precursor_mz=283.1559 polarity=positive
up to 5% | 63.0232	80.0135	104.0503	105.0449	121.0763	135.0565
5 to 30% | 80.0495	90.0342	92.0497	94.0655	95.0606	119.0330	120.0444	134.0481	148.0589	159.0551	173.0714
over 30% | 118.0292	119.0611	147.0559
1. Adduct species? [M+H]+
2. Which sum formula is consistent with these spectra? C16H18N4O
3. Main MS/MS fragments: 173.0714 C10H9N2O+; 147.0559 C8H7N2O+; 120.0444 C7H6NO+; 119.0611 C7H7N2+; 118.0292 C7H4NO+; 95.0606 C5H7N2+; 92.0497 C6H6N+; 90.0342 C6H4N+
4. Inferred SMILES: Cc1n[nH]cc1C1CCN(c2nccc3occc23)CC1
5. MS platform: Bruker timsTOF Pro 2
6. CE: 60 eV
7. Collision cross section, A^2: 169.2
